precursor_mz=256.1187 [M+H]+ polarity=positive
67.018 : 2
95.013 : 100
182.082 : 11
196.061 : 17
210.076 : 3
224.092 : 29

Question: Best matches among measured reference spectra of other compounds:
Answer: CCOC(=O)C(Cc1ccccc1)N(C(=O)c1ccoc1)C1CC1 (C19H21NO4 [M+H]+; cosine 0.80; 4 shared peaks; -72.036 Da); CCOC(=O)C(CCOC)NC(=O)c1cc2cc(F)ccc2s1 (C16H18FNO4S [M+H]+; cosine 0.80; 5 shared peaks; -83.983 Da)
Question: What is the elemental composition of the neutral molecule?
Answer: C12H17NO5
Question: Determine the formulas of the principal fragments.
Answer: 224.092 C11H14NO4+; 196.061 C9H10NO4+; 95.013 C5H3O2+
Question: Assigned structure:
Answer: CCOC(=O)CN(CCOC)C(=O)c1ccoc1
Question: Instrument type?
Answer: Bruker timsTOF Pro 2
Question: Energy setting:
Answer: 20/40/60 eV combined
Question: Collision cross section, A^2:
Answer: 152.0
